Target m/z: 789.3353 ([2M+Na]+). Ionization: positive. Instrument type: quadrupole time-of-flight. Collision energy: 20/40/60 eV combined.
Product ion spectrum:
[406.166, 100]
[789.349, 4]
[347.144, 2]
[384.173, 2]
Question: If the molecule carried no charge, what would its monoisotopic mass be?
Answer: 383.1746
Question: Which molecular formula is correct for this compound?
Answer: C23H21N5O
